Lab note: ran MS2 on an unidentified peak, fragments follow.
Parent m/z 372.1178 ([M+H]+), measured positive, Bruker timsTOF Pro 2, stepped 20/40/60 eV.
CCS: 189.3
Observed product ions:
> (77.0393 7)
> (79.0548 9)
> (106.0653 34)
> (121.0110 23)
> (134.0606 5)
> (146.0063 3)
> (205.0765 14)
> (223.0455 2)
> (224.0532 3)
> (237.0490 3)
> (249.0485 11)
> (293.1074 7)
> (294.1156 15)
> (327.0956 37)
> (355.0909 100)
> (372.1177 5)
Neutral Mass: 371.1092
Precursor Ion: C22H18N3OS+
Fragments: 355.0909 C22H15N2OS+, 327.0956 C21H15N2S+, 205.0765 C14H9N2+, 121.0110 C7H5S+, 106.0653 C7H8N+
Neutral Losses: H3N (ammonia) to 355.0909, CH3NO (formamide (or NH3 + CO)) to 327.0956
Diagnostic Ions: 77.0393 = phenyl
Formula: C22H17N3OS
Rdbe: 16
Groups: amide, thioether, benzene ring
Smiles: NC(=O)C(Sc1nnc(-c2ccccc2)c2ccccc12)c1ccccc1
Name: 2-phenyl-2-[(4-phenylphthalazin-1-yl)sulfanyl]acetamide
